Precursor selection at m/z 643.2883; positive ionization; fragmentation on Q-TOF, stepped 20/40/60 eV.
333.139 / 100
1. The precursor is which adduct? [2M+Na]+
2. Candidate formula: C16H20F2N2O2
3. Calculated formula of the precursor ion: C32H40F4N4NaO4+
